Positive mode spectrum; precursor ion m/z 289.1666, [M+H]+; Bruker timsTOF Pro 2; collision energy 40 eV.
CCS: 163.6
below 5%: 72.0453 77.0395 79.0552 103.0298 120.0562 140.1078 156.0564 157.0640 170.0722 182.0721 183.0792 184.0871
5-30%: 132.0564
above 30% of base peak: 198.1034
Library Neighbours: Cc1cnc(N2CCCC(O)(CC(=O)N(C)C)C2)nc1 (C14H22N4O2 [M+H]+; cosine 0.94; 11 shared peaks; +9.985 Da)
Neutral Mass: 288.1586
Formula: C15H20N4O2
Fragments: 198.1034 C12H12N3+, 132.0564 C7H6N3+, 120.0562 C6H6N3+
Smiles: CN(C)C(=O)CC1(O)CCCN(c2cccc(C#N)n2)C1
